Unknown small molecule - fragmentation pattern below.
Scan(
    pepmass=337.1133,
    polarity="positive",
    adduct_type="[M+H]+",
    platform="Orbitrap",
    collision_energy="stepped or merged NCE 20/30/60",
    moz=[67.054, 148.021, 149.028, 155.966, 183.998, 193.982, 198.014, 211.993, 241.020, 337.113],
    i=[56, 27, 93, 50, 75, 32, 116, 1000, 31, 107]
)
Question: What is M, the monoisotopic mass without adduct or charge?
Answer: 336.1063
Question: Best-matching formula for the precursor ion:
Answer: C17H22ClN2OS+
Question: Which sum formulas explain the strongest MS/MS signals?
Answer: 211.993 C9H7ClNOS+; 193.982 C9H5ClNS+; 183.998 C8H7ClNS+; 155.966 C6H3ClNS+; 67.054 C5H7+
Question: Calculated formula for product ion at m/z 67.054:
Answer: C5H7+
Question: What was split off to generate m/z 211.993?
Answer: C8H15N
Question: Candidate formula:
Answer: C17H21ClN2OS
Question: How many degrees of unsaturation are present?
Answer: 8
Question: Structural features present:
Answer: amide, thiophene, aryl chloride
Question: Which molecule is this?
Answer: 2-CHLORO-N-[2-(CYCLOHEX-1-EN-1-YL)ETHYL]-4-ETHYL-4H-THIENO[3,2-B]PYRROLE-5-CARBOXAMIDE
Question: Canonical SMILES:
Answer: CCn1c(C(=O)NCCC2=CCCCC2)cc2sc(Cl)cc21
